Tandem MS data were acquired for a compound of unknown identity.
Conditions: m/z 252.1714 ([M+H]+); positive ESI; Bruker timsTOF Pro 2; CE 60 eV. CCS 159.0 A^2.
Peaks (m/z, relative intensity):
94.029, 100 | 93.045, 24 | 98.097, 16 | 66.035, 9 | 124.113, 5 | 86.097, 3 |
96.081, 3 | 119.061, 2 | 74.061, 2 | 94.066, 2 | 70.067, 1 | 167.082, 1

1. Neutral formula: C13H21N3O2
2. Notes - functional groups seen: amide; alcohol; tertiary amine; piperidine
3. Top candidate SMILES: O=C(NC(CO)CN1CCCCC1)c1ccc[nH]1
